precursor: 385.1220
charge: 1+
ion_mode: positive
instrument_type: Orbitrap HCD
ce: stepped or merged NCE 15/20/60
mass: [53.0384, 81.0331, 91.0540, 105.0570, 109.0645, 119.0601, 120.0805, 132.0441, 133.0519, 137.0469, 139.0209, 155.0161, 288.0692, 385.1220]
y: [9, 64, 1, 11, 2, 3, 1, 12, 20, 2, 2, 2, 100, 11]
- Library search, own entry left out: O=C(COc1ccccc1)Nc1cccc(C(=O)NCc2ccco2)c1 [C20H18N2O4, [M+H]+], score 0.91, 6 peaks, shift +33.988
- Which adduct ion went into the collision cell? [M+H]+
- Possible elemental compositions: C20H20N2O4S (+0.9 ppm), C12H24N4O6S2 (+2.6 ppm), C11H20N4O11 (+4.9 ppm); 78 CHNOPSFCl formulas within 5 ppm
- What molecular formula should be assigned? C20H20N2O4S
- Propose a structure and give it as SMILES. Cc1ccc(S(=O)(=O)N(C)c2ccc(C(=O)NCc3ccco3)cc2)cc1
